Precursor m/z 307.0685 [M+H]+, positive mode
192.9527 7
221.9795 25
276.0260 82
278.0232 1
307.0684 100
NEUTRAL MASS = 306.0605
CANDIDATE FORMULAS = C12H16ClFN2O2S (+2.3 ppm), C18H11FN2S (-4.8 ppm), C9H20ClO7P (-7.5 ppm), C8H12FN6O4P (-9.6 ppm); 75 CHNOPSFCl formulas within 10 ppm
FORMULA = C12H16ClFN2O2S
NEUTRAL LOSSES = CH5N (methylamine) to 276.0260
SMILES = CNC1CCN(S(=O)(=O)c2cccc(Cl)c2F)CC1
INSTRUMENT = Bruker timsTOF Pro 2
COLLISION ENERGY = 20 eV
CCS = 163.5
